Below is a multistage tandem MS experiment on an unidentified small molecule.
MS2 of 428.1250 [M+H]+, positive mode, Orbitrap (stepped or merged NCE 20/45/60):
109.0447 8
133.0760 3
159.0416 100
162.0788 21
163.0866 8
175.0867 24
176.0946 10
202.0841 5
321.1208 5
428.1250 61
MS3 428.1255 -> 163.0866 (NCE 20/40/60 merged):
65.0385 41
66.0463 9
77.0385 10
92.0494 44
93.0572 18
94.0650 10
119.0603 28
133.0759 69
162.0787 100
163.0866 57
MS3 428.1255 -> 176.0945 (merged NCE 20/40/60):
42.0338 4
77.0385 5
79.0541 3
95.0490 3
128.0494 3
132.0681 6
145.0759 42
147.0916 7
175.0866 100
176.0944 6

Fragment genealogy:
C19H21F3N3O3S+ -(C10H10F3NO2S)-> C9H11N2O+
C19H21F3N3O3S+ -(C9H9F3NO2S)-> C10H12N2O+
{"formula": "C19H20F3N3O3S", "smiles": "Cc1nn(CCNS(=O)(=O)Cc2ccc(C(F)(F)F)cc2)c(C)c1-c1ccco1"}
